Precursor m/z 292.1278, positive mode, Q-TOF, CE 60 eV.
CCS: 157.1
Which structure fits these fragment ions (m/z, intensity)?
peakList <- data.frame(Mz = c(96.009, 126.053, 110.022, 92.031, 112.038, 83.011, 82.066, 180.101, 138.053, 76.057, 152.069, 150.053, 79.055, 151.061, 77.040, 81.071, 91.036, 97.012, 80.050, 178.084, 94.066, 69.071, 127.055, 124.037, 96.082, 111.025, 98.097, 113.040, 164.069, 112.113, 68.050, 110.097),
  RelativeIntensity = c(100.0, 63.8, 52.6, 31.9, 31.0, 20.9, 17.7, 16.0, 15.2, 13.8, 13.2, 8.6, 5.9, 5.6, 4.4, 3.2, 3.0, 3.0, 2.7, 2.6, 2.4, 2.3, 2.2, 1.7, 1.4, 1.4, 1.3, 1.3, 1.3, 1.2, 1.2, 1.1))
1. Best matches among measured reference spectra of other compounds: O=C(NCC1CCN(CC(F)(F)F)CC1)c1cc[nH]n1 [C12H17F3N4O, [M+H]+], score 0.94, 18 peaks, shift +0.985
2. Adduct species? [M+H]+
3. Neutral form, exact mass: 291.1195
4. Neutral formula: C12H16F3N3O2
5. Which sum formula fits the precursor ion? C12H17F3N3O2+
6. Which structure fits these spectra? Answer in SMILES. O=C(NCC1CCN(CC(F)(F)F)CC1)c1ccon1
